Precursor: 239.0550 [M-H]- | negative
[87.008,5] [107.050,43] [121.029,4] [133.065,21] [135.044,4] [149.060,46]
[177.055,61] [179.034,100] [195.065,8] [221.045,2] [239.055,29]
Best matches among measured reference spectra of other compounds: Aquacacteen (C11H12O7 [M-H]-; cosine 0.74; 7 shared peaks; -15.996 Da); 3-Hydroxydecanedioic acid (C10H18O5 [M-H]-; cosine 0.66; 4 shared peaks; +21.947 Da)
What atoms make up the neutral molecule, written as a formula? C11H12O6
Major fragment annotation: 195.065 C10H11O4-, 179.034 C9H7O4-, 177.055 C10H9O3-, 149.060 C9H9O2-, 135.044 C8H7O2-, 133.065 C9H9O-, 107.050 C7H7O-, 87.008 C3H3O3-
What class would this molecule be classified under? Phenylpropanoic acids
Predicted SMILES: O=C(O)CC(O)(Cc1ccc(O)cc1)C(=O)O
Name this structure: Eucomic acid
Known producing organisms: Vicia faba
Instrument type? Orbitrap ID-X
CE: NCE 30
